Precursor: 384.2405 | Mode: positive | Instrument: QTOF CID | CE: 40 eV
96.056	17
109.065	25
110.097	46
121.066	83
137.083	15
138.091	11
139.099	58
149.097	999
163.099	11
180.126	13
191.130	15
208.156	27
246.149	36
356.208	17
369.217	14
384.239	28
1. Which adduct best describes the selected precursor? [M+H]+
2. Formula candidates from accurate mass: C21H29N5O2 (+2.9 ppm), C13H33N7O4S (+4.6 ppm), C18H30F5N3 (-7.2 ppm), C26H29N3 (-7.6 ppm), C19H28F3N5 (+9.2 ppm); 35 CHNOPSFCl formulas within 10 ppm
3. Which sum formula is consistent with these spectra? C21H29N5O2
4. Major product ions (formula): 246.149 C15H20NO2+; 149.097 C10H13O+; 139.099 C6H11N4+; 121.066 C8H9O+; 110.097 C7H12N+
5. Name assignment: 1-(3-{[(4-aminopyrimidin-2-yl)methyl](methyl)amino}pyrrolidin-1-yl)-2-(4-methoxyphenyl)-2-methylpropan-1-one
6. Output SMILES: COc1ccc(C(C)(C)C(=O)N2CCC(N(C)Cc3nccc(N)n3)C2)cc1
